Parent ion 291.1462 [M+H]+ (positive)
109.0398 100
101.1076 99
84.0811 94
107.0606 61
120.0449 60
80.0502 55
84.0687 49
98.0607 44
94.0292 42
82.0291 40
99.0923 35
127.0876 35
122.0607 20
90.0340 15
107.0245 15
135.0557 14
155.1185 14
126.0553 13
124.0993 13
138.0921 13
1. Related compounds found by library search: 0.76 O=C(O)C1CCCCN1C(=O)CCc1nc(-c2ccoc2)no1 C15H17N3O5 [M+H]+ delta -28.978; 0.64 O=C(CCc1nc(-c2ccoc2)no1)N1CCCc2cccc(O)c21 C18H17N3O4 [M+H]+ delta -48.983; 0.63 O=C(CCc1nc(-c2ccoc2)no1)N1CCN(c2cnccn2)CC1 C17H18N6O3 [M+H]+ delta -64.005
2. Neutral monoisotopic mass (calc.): 290.1379
3. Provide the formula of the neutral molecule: C14H18N4O3
4. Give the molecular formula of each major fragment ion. 109.0398 C5H5N2O+, 101.1076 C5H13N2+, 84.0811 C5H10N+
5. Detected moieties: amide; secondary amine; piperazine; furan
6. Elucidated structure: CC1CNCCN1C(=O)CCc1nc(-c2ccoc2)no1
7. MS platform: Bruker timsTOF Pro 2
8. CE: 60 eV
9. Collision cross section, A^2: 164.5
